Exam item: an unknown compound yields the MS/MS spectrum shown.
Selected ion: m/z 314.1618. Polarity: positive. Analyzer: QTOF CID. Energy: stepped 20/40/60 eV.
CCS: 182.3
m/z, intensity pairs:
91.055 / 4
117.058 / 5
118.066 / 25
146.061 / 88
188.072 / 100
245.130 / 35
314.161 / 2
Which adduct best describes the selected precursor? [M+H]+
What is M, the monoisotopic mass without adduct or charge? 313.1539
What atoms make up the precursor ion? C16H20N5O2+
What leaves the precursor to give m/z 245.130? C2H3N3
What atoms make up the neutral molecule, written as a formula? C16H19N5O2
What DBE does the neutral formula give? 10
Compound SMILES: CC(=O)N1CCc2cc(C(=O)NCCCn3cncn3)ccc21
